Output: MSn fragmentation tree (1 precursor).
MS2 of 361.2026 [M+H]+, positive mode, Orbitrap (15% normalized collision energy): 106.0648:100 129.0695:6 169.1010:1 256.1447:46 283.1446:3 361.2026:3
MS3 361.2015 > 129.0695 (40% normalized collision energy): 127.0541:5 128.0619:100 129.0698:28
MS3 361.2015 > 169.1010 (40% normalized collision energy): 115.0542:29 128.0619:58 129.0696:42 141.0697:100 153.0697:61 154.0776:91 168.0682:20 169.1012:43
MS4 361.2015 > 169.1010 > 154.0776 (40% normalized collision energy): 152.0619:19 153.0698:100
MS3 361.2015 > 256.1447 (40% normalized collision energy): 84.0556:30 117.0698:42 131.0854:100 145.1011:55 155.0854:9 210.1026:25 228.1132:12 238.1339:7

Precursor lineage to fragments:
C22H25N4O+ -(C12H16N4O)-> C10H9+
C22H25N4O+ -(C7H7N)-> C15H18N3O+
Q: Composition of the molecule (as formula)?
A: C22H24N4O
Q: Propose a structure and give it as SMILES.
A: Cc1ccccc1C1(C(=O)Nc2ccn(CCc3ccncc3)n2)CCC1
